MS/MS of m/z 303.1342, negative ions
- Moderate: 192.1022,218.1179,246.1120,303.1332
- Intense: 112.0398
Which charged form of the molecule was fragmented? [M-H]-. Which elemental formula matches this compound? C16H20N2O4. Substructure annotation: lactone, urea, benzene ring, morpholine, pyrrolidine. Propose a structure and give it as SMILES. C12CC(CN1C(=O)Nc1ccc(OCCCC)cc1)OC2=O. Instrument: Orbitrap ID-X. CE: 15% (normalized).
